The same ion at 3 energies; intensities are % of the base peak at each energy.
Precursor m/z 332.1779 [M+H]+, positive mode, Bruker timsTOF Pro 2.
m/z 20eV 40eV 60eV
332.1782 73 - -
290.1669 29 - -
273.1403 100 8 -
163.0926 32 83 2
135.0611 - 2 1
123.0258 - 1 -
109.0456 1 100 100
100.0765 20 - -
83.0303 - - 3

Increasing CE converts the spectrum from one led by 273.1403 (C16H18FN2O+) to one led by 109.0456 (C7H6F+).
State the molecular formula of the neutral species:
C18H22FN3O2
Structure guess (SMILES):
c1(C(C)(C)NC(C)=O)noc(C2(c3ccc(F)cc3)CCCC2)n1
